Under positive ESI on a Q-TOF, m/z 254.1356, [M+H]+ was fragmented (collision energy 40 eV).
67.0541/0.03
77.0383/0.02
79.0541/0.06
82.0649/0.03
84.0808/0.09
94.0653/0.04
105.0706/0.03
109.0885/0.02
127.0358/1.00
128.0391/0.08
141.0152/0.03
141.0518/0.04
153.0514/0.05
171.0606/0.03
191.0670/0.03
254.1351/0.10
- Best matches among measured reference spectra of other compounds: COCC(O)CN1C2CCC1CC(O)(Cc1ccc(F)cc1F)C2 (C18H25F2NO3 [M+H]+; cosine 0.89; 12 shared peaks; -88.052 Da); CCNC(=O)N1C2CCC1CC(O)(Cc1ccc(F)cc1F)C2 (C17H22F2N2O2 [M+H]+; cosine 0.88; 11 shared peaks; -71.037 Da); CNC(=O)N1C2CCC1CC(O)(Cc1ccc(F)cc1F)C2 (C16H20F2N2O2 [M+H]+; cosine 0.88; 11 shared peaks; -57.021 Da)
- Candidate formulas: C9H15N7O2 (-1.6 ppm), C14H17F2NO (+2.0 ppm), C17H16FN (+6.5 ppm); 13 CHNOPSFCl formulas within 10 ppm
- So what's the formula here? C14H17F2NO
- Major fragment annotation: 153.0514 C9H7F2+, 141.0518 C8H7F2+, 127.0358 C7H5F2+, 94.0653 C6H8N+, 84.0808 C5H10N+, 79.0541 C6H7+, 67.0541 C5H7+
- Signature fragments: 84.0808 = tetrahydropyridinium (piperidine type); 77.0383 = phenyl
- SMILES: OC1(Cc2ccc(F)cc2F)CC2CCC(C1)N2
- What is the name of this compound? 3-[(2,4-difluorophenyl)methyl]-8-azabicyclo[3.2.1]octan-3-ol
